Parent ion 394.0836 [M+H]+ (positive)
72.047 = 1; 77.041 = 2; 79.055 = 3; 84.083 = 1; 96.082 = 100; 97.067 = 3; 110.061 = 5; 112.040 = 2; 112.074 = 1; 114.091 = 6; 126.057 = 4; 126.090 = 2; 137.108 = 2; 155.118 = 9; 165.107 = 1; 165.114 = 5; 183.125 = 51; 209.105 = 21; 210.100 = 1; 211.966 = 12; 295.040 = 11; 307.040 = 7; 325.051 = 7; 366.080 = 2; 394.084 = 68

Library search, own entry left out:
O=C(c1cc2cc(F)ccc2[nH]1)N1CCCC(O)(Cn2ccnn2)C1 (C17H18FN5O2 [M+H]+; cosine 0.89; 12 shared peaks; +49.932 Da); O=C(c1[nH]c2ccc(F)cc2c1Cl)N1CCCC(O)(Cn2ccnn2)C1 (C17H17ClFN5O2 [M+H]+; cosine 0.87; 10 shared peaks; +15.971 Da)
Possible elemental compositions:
C17H17Cl2N5O2 (+1.0 ppm), C13H12FN9O3S (-1.2 ppm), C10H20ClN3O11 (-5.9 ppm), C14H20ClF4NO3S (-6.4 ppm), C24H12FN3S (+6.9 ppm); 179 CHNOPSFCl formulas within 10 ppm
Formula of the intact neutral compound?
C17H17Cl2N5O2
Write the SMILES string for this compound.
O=C(c1cc2c(Cl)c(Cl)ccc2[nH]1)N1CCCC(O)(Cn2ccnn2)C1
Instrument:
Bruker timsTOF Pro 2
Energy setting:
20 eV
Collision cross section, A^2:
192.2
